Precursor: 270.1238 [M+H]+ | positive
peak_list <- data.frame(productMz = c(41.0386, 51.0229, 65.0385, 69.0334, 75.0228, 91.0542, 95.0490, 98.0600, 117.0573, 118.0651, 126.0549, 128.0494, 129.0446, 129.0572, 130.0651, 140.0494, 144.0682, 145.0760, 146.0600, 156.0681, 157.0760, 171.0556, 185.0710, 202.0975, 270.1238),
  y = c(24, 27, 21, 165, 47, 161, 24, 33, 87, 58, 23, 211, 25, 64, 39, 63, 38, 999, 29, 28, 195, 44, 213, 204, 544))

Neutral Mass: 269.1164
Candidate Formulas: C15H15N3O2 (+0.4 ppm), C7H17ClFN7O (-0.7 ppm), C9H21Cl2N5 (-3.3 ppm); 9 CHNOPSFCl formulas within 5 ppm
Formula: C15H15N3O2
Fragments: 185.0710 C11H9N2O+; 145.0760 C9H9N2+; 128.0494 C9H6N+
Smiles: O=C(CNC(=O)C1CC1)Nc1cccc2ncccc12
Instrument: Orbitrap ID-X, MSn scans merged into one pseudo-MS2
Collision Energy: merged NCE 20/30/40/60
